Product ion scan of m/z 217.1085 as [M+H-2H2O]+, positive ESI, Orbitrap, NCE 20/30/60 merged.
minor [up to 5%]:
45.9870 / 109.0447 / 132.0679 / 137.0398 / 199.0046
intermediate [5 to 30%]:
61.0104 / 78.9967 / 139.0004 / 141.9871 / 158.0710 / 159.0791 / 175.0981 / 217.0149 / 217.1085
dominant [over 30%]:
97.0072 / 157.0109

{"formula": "C11H16N4O3", "fragments": "175.0981 C9H11N4+", "groups": "amide, methoxy, piperazine, pyrazole", "smiles": "COCC(=O)N1CCN(C(=O)c2ccn[nH]2)CC1"}
